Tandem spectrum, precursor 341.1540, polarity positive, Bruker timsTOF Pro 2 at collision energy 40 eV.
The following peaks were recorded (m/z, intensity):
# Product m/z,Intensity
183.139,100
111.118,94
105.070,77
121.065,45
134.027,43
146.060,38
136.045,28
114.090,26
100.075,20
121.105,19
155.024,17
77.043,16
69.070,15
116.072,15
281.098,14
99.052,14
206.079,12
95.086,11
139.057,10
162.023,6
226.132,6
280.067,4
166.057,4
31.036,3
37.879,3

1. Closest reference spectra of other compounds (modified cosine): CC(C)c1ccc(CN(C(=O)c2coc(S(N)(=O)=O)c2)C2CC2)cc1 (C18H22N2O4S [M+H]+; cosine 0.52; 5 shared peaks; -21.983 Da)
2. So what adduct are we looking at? [M+H]+
3. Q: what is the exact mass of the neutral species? 340.1457
4. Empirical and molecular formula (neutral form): C16H24N2O4S
5. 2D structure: CC(C)OCc1cccc(CNC(=O)N2CCS(=O)(=O)CC2)c1
